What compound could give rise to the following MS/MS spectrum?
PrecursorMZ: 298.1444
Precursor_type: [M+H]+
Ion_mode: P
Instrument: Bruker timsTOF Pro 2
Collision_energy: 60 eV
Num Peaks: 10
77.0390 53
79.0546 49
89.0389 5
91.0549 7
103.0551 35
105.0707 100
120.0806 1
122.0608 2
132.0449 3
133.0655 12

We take [M+H]+, so the intact neutral weighs 298.1444 - 1.0073 = 297.1371 Da.
formula_candidates=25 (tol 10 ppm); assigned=C18H19NO3; error=+2.1 ppm; rdbe=10
Fragment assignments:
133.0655 C9H9O+, loss of C9H11NO2
105.0707 C8H9+, loss of C10H11NO3
103.0551 C8H7+, loss of C10H13NO3
91.0549 C7H7+, loss of C11H13NO3; benzyl/tropylium
89.0389 C7H5+, loss of C11H15NO3
79.0546 C6H7+, loss of C12H13NO3
77.0390 C6H5+, loss of C12H15NO3; phenyl
Fragment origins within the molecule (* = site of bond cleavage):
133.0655 *C(=O)c1cc(C)cc(C)c1
105.0707 *c1cc(C)cc(C)c1
103.0551 *c1cc(C)cc(C)c1
79.0546 *c1ccc(*)cc1
The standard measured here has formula C18H19NO3 and structure COC(=O)Cc1ccc(NC(=O)c2cc(C)cc(C)c2)cc1.
